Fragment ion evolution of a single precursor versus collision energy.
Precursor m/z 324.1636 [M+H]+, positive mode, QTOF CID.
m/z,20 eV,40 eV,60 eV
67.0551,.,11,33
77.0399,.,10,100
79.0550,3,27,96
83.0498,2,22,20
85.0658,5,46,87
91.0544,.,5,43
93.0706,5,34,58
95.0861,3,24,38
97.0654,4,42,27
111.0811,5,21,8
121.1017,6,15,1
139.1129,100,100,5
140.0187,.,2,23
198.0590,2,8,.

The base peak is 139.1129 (C9H15O+) when the collision energy is low and 77.0399 (C6H5+) when it is high.
Formula: C17H25NO3S
Smiles: CCS(=O)(=O)c1ccccc1NC(C1CC1)C1CCCCO1
